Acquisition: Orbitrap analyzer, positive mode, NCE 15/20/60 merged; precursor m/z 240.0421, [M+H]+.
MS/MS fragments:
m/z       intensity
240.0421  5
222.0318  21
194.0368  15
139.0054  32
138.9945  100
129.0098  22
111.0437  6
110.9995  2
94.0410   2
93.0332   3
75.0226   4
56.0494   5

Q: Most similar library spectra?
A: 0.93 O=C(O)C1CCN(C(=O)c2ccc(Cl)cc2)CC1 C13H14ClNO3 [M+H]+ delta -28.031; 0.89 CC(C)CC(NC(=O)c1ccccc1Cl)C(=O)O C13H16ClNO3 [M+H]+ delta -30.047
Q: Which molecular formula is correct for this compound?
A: C11H10ClNO3
Q: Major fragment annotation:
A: 222.0318 C11H9ClNO2+, 194.0368 C10H9ClNO+, 138.9945 C7H4ClO+, 75.0226 C6H3+, 56.0494 C3H6N+
Q: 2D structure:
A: O=C(NC1(C(=O)O)CC1)c1ccccc1Cl
